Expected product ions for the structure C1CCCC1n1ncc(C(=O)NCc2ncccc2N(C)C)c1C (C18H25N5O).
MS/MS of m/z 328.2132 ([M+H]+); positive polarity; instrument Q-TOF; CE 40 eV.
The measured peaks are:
#Peak m/z | abundance (%)
92.0497 | 3
109.0401 | 100
123.0924 | 3
135.0922 | 23
177.1030 | 25
Collision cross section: 188.2
